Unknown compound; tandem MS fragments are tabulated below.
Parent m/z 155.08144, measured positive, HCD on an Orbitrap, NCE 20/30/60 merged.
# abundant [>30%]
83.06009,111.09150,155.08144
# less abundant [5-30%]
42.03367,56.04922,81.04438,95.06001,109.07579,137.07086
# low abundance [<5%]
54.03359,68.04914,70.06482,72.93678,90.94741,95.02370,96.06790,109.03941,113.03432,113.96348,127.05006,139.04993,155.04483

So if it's [M+H]+, the molecule itself is 155.08144 - 1.0073 = 154.0742 Da.
Formula: C7H10N2O2 | error -0.4 ppm | RDBE 4 | only hit within 5 ppm
Annotated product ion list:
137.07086 C7H9N2O+, loss of water (H2O)
111.09150 C6H11N2+, loss of carbon dioxide (CO2)
109.07579 C6H9N2+, loss of formic acid (or H2O + CO) (CH2O2)
95.06001 C5H7N2+, loss of C2H4O2
83.06009 C4H7N2+, loss of C3H4O2
81.04438 C4H5N2+, loss of C3H6O2
Rough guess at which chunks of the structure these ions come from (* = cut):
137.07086 *C(=O)c1cnn(C)c1CC
111.09150 *c1cnn(C)c1CC
109.07579 *c1cnn(C)c1CC
83.06009 *c1cnn(C)c1*
Identified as CCc1c(C(=O)O)cnn1C (molecular formula C7H10N2O2).
Exact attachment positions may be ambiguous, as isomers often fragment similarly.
